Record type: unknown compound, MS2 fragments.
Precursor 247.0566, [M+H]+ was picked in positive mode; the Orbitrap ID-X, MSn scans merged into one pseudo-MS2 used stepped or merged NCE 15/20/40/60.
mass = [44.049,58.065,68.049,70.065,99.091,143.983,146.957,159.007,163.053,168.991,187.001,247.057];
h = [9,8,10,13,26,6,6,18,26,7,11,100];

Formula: C9H14N2O2S2
Smiles: O=S(=O)(c1cccs1)N1CCCNCC1
Name: 1-(THIOPHENE-2-SULFONYL)-1,4-DIAZEPANE
